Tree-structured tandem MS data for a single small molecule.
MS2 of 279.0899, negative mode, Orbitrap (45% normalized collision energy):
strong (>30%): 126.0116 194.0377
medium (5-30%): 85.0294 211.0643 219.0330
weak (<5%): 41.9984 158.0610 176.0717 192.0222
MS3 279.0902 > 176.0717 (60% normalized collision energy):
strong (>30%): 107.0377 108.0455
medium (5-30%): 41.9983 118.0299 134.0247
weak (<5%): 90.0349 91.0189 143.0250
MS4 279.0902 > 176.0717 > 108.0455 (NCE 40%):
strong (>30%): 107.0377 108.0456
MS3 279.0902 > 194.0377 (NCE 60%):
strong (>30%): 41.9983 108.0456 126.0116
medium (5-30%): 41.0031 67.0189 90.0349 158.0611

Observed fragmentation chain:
C14H16ClN2O2- -(C4H7NO)-> C10H9ClNO-
{"adduct": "[M-H]-", "formula": "C14H17ClN2O2", "smiles": "CC(C)NC(=O)c1ccc(Cl)cc1NC(=O)C1CC1"}
